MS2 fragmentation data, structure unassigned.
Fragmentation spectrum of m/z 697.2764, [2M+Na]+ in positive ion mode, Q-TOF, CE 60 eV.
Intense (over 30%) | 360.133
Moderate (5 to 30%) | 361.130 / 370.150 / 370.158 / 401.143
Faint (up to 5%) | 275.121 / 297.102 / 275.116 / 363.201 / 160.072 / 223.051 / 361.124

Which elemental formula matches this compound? C19H19N3O3. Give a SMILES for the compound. COc1ccccc1CNC(=O)NCc1cc(-c2ccccc2)on1.
